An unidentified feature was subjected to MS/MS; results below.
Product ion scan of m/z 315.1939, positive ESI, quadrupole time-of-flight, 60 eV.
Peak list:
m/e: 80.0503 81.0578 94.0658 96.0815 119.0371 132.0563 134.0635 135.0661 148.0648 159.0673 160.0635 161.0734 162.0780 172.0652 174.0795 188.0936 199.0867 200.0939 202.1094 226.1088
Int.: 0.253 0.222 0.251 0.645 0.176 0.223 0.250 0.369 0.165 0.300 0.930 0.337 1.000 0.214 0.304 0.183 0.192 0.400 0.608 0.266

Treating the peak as [M+H]+ leaves a neutral of 315.1939 - 1.0073 = 314.1866 Da.
Considering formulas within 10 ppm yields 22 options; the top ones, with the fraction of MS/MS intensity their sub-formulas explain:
C16H22N6O +3.5 ppm, 92%
C15H26N2O5 +7.8 ppm, 81%
C13H28F2N2O2S +8.5 ppm, 62%
m/z 172.0652 unexplained by C15H26N2O5; explained by C16H22N6O as C8H6N5+.
Best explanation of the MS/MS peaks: C16H22N6O (+3.5 ppm, RDBE 9).
Candidate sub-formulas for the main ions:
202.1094 C10H12N5+, loss of C6H11NO
200.0939 C10H10N5+, loss of C6H13NO
174.0795 C8H8N5+, loss of C8H15NO
162.0780 C7H8N5+, loss of C9H15NO
160.0635 C7H6N5+, loss of C9H17NO
159.0673 C8H7N4+, loss of C8H16N2O
96.0815 C6H10N+, loss of C10H13N5O
It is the C16H22N6O compound drawn as CN1CCC2OCCN(c3ncnc4c3ncn4C3CC3)C2C1.
FYI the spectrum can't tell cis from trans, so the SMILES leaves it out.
